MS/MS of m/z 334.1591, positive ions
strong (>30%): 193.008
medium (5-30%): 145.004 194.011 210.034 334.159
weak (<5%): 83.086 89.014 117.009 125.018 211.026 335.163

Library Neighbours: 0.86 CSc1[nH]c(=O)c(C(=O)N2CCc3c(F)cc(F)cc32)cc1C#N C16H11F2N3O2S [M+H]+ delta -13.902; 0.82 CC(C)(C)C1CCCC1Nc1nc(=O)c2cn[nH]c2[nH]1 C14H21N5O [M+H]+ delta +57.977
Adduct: [M+H]+
Formula: C17H23N3O2S
Fragments: 193.008 C8H5N2O2S+, 145.004 C7HN2O2+, 117.009 C6HN2O+, 89.014 C5HN2+, 83.086 C6H11+
Smiles: CSc1[nH]c(=O)c(C(=O)NCC2(CC(C)C)CCC2)cc1C#N
Instrument: Bruker timsTOF Pro 2
Collision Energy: 20/40/60 eV combined
Ccs: 186.0
